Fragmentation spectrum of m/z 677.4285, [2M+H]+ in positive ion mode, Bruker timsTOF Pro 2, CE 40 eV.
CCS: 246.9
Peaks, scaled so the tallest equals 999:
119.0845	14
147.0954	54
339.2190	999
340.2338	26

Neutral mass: 338.2107. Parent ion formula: C40H53N8O2+. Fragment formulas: 339.2190 C20H27N4O+. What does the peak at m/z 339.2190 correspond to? C20H27N4O+. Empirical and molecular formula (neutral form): C20H26N4O. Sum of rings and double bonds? 10. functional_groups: urea, benzene ring, pyrimidine. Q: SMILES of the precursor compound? Cc1ncc2c(n1)CCCC2NC(=O)N(C)Cc1c(C)cccc1C.
